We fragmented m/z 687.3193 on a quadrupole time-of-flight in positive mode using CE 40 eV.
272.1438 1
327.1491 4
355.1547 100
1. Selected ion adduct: [2M+Na]+
2. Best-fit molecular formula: C17H21FN4O2
